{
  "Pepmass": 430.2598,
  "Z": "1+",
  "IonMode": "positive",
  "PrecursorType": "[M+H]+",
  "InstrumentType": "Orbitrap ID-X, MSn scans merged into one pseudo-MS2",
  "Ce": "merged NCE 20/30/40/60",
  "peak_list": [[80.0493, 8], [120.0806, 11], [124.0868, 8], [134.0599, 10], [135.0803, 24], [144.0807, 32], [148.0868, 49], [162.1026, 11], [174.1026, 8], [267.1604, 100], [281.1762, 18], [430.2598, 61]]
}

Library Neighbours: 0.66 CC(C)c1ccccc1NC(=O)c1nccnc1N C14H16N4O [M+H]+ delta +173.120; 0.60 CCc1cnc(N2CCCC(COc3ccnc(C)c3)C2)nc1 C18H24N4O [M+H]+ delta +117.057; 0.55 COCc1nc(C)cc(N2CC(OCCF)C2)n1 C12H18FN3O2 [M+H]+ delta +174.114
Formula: C26H31N5O
Precursor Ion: C26H32N5O+
Smiles: CCOc1cccc(CN2CCc3nc(N4CCN(c5ccccc5)CC4)ncc3C2)c1
Name: 1-{6-[(3-ETHOXYPHENYL)METHYL]-5H,6H,7H,8H-PYRIDO[4,3-D]PYRIMIDIN-2-YL}-4-PHENYLPIPERAZINE
